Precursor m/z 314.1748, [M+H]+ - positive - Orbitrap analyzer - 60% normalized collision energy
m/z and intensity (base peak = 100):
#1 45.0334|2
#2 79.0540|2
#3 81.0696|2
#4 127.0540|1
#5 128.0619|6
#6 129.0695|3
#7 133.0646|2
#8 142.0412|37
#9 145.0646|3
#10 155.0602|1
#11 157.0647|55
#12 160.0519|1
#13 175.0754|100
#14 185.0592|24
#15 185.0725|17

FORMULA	C19H23NO3
SMILES	COCC1CCN(C(=O)c2ccc3ccc(OC)cc3c2)CC1
